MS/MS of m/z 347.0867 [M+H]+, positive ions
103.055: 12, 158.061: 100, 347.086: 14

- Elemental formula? C17H15FN2O3S
- Which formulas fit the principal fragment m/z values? 158.061 C10H8NO+
- Which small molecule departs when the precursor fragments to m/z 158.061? C7H8FNO2S
- SMILES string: Cc1ccc(F)cc1S(=O)(=O)NCc1ncc(-c2ccccc2)o1
- Instrument: Bruker timsTOF Pro 2
- CE: 20 eV
- Collision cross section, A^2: 181.9
